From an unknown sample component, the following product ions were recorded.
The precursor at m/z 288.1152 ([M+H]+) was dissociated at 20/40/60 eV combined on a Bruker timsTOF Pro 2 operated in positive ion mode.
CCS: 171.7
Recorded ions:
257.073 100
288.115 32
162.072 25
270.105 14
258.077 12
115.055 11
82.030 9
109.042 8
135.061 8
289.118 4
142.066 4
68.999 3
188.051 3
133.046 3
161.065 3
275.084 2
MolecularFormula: C15H14FN3O2. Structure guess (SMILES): CNC(=O)c1cnc(C=Cc2ccc(F)c(C)c2)[nH]c1=O. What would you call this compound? 2-[2-(4-fluoro-3-methylphenyl)ethenyl]-N-methyl-6-oxo-1,6-dihydropyrimidine-5-carboxamide.
